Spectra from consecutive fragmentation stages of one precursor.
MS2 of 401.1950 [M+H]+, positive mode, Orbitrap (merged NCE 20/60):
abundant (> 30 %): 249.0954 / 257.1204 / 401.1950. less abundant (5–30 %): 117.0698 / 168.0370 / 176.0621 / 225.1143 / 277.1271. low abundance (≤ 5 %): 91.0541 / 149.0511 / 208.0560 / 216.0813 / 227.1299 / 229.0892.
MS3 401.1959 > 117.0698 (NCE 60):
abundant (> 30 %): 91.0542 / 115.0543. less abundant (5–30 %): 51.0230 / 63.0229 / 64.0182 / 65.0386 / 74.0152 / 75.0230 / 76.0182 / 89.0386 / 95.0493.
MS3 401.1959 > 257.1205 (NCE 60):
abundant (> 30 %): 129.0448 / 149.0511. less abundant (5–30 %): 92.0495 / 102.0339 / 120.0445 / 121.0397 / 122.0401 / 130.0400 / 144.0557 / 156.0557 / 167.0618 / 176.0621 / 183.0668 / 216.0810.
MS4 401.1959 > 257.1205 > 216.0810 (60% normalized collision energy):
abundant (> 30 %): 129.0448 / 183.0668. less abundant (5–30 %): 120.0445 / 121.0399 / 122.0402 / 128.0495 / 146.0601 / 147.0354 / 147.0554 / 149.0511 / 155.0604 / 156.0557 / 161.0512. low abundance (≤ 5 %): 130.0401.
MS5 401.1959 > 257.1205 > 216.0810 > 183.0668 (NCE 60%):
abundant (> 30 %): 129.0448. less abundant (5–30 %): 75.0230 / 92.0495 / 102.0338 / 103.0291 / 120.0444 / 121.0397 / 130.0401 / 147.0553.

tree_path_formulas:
C22H24F3N4+ -(C13H15F3N4)-> C9H9+
C22H24F3N4+ -(C8H10F2)-> C14H14FN4+ -(C3H5)-> C11H9FN4+ -(CH2F)-> C10H7N4+
formula	C22H23F3N4
smiles	FC(F)(F)c1c(N2CCC(c3ccccc3)CC2)ccn2c(CC3CC3)nnc12
